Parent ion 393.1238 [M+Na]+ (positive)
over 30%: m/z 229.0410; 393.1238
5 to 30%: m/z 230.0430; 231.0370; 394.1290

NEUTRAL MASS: 370.1351
FORMULA: C20H22N2O3S
FRAGMENTS: 229.0410 C10H10N2NaOS+
SMILES: CCC(C(=O)OC(C)c1nc2sc(C)c(C)c2c(=O)[nH]1)c1ccccc1
NAME: 1-{5,6-dimethyl-4-oxo-3H,4H-thieno[2,3-d]pyrimidin-2-yl}ethyl 2-phenylbutanoate
INSTRUMENT: Bruker timsTOF Pro 2
COLLISION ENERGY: stepped 20/40/60 eV
CCS: 190.5
